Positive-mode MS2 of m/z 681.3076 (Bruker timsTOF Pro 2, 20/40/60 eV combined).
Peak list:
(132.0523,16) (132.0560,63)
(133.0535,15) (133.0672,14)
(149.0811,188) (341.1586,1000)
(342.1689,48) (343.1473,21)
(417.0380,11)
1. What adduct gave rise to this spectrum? [2M+H]+
2. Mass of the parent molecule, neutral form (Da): 340.1511
3. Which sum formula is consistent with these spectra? C16H19F3N4O
4. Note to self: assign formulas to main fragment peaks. 341.1586 C16H20F3N4O+, 149.0811 C7H9N4+, 132.0560 C7H6N3+
5. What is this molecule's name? N-({3H-imidazo[4,5-b]pyridin-2-yl}methyl)-2-[4-(trifluoromethyl)cyclohexyl]acetamide
6. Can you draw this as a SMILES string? O=C(CC1CCC(C(F)(F)F)CC1)NCc1nc2cccnc2[nH]1
